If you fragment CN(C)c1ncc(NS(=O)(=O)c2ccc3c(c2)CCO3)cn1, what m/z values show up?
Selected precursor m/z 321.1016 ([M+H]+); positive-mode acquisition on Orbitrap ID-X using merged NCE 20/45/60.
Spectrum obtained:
S (30-100%): 123.0661 [C5H7N4+], 138.0896 [C6H10N4+], 321.1013 [C14H17N4O3S+] | M (5-30%): 82.0521, 96.0552 [C4H6N3+], 109.0631 [C5H7N3+], 110.0708 [C5H8N3+], 111.0787, 137.0817 [C6H9N4+] | W (0-5%): 95.0474 [C4H5N3+]
